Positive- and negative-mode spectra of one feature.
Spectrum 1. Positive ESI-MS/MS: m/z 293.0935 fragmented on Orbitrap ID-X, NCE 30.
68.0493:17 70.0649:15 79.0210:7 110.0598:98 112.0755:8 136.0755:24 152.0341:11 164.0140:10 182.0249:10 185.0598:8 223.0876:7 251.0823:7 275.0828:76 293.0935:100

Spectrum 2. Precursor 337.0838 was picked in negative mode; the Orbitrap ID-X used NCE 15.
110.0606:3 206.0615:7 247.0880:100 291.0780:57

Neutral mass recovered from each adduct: 292.0862 from 293.0935 as [M+H]+; 292.0856 from 337.0838 as [M+HCOO]-.
1. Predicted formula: C14H13FN2O4
2. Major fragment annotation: from the [M+HCOO]- precursor, 291.0780 C14H12FN2O4-; 247.0880 C13H12FN2O2-
3. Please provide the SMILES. c1(CC(=O)Nc2ccc(F)c(C(=O)O)c2)c(C)noc1C
